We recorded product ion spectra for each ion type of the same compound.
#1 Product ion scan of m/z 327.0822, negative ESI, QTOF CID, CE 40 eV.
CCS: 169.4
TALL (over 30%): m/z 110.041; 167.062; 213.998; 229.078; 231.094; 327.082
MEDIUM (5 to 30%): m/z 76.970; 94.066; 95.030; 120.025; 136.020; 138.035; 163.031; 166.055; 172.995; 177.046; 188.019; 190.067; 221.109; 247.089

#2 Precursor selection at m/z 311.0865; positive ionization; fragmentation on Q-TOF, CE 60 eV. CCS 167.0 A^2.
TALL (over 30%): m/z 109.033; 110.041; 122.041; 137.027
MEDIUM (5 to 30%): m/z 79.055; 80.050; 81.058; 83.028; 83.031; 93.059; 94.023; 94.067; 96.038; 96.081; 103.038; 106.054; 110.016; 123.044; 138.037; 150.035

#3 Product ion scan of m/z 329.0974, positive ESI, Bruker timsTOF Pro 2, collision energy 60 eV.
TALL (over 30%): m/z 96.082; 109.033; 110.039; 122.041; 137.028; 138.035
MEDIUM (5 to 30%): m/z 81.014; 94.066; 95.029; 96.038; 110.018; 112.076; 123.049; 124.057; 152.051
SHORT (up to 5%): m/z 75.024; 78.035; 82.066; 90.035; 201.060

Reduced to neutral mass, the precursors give 328.0895 from 327.0822 as [M-H]-; 328.0898 from 311.0865 as [M+H-H2O]+; 328.0901 from 329.0974 as [M+H]+.
FORMULA	C14H17FN2O4S
FRAGMENTS	from the [M+H-H2O]+ precursor, 150.035 C8H5FNO+, 122.041 C7H5FN+, 110.041 C6H5FN+, 96.081 C6H10N+, 96.038 C6H5F+
SMILES	N1(C(=O)c2cc(F)ccc2NS(C)(=O)=O)CC(O)C2(CC2)C1
